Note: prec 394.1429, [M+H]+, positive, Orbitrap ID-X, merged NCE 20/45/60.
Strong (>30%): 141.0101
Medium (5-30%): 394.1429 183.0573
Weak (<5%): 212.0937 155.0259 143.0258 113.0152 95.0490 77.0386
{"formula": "C21H20ClN5O", "smiles": "CC(C)Oc1cc(Cl)ccc1CNc1cc(-c2ccccc2)nc2ncnn12"}
